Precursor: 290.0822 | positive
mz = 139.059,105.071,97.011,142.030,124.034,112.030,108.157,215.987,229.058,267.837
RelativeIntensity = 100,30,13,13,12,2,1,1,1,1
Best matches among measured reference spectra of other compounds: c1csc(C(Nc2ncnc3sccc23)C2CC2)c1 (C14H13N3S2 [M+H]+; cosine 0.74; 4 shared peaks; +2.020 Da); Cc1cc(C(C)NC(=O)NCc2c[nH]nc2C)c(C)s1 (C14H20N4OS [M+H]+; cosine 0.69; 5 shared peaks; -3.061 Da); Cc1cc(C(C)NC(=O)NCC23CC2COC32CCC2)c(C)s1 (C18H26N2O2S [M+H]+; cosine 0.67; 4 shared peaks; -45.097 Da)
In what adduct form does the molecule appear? [M+Na]+
Calc. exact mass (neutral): 267.0929
Write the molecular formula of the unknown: C13H17NO3S
Structural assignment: Cc1cc(C(C)NC(=O)C2CC2C(=O)O)c(C)s1
What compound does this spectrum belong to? 2-{[1-(2,5-dimethylthiophen-3-yl)ethyl]carbamoyl}cyclopropane-1-carboxylic acid
Which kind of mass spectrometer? Bruker timsTOF Pro 2
Collision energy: 40 eV
CCS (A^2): 223.8
